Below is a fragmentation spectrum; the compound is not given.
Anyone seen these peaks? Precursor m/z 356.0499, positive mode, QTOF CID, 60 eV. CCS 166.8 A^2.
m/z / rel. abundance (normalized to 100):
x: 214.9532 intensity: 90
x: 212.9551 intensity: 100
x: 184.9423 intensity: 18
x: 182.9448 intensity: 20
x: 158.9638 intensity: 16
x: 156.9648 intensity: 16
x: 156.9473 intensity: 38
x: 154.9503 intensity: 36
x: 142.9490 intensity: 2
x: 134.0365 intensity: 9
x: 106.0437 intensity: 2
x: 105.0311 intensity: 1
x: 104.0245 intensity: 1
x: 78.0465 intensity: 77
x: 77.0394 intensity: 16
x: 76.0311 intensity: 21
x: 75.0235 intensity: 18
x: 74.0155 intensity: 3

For [M+H]+ the neutral molecule weighs 356.0499 - 1.0073 = 355.0426.
Elemental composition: C15H18BrNO4, +2.0 ppm, RDBE 7.
Product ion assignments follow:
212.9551 C8H6BrO2+, loss of C7H13NO2
182.9448 C7H4BrO+, loss of C8H15NO3
154.9503 C6H4Br+, loss of C9H15NO4
78.0465 C6H6+, loss of C9H13BrNO4
76.0311 C6H4+, loss of C9H15BrNO4
The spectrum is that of 4-[(6-bromo-1,3-dioxaindan-5-yl)methyl]-octahydropyrano[4,3-b][1,4]oxazine, C15H18BrNO4, SMILES Brc1cc2c(cc1CN1CCOC3CCOCC31)OCO2.
